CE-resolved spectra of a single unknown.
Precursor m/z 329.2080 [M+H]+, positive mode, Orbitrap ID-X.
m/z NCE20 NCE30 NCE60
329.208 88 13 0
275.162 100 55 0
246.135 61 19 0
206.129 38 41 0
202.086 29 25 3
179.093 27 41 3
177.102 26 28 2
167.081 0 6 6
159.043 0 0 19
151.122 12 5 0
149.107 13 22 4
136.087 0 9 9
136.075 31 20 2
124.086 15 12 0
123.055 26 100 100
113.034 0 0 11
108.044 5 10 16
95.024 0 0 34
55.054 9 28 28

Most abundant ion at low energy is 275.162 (C13H19N6O+); at high energy it is 123.055 (C6H7N2O+).
1. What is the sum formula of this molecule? C17H24N6O
2. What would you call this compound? 2-[4-(CYCLOPROPYLMETHYL)-4H-1,2,4-TRIAZOL-3-YL]-1-(1-ETHYL-1H-PYRAZOLE-5-CARBONYL)PIPERIDINE
3. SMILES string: CCn1nccc1C(=O)N1CCCCC1c1nncn1CC1CC1
